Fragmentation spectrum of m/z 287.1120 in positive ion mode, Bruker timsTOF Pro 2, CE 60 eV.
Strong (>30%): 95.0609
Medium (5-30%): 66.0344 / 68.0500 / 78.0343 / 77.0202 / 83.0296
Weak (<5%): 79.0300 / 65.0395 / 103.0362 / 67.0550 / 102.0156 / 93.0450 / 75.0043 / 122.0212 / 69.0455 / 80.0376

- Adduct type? [M+H]+
- Formula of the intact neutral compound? C12H13F3N4O
- Annotation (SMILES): Cc1ccn(Cc2nc(C3(C(F)(F)F)CCC3)no2)n1
